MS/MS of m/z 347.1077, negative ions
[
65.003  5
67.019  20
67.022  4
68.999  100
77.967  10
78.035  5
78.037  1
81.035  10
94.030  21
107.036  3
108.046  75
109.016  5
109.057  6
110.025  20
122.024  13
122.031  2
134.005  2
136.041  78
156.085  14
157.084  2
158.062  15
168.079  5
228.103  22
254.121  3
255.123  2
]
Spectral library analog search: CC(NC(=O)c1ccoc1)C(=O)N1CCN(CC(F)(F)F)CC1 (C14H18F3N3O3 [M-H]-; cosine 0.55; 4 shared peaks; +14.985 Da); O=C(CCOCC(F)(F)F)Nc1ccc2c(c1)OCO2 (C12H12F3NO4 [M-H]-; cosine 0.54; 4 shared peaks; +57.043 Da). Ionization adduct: [M-H]-. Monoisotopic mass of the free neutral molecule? 348.1144. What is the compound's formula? C17H20N2O4S. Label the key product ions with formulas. 228.103 C14H14NO2-; 136.041 C7H6NO2-; 108.046 C6H6NO-; 94.030 C5H4NO-; 67.019 C4H3O-. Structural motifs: amide, sulfonamide, benzene ring, pyrrolidine, furan. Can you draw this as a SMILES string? CNS(=O)(=O)c1cc(C(=O)N2CCC(c3ccccc3C)C2)co1. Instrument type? Bruker timsTOF Pro 2. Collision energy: 60 eV. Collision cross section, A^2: 193.0.
